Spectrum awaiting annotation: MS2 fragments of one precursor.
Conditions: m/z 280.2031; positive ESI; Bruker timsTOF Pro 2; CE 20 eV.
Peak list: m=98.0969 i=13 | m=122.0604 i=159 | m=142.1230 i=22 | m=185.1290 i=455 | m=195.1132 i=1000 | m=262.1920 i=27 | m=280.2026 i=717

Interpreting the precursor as [M+H]+ gives M = 280.2031 - 1.0073, i.e. 279.1958 Da.
10 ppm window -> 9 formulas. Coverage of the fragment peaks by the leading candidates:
C12H26FN3O3 0.0 ppm, 2%
C13H30NO3P -1.8 ppm, 2%
C15H25N3O2 +4.1 ppm, 100%
C10H26ClN7 +7.2 ppm, 10%
m/z 185.1290: C9H17N2O2+ (C15H25N3O2); unassigned (C10H26ClN7).
Result: C15H25N3O2 explains the most MS/MS signal at +4.1 ppm, RDBE 5.
Explained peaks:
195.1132 C10H15N2O2+, loss of piperidine (C5H11N)
185.1290 C9H17N2O2+, loss of C6H9N
122.0604 C7H8NO+, loss of C8H18N2O
The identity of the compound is Cc1ccc(C(=O)NC(CO)CN2CCCCC2)n1C, formula C15H25N3O2.
Record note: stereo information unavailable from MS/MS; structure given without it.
